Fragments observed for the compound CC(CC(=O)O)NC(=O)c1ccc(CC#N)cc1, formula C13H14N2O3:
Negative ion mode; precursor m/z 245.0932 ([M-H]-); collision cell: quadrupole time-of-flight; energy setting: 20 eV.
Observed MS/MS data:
BIG PEAKS, 30-100%: m/z 159.056 [C9H7N2O-], 245.093 [C13H13N2O3-]
MID-SIZE PEAKS, 5-30%: m/z 116.050 [C8H6N-], 185.071 [C11H9N2O-]
Ion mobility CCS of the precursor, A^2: 163.2
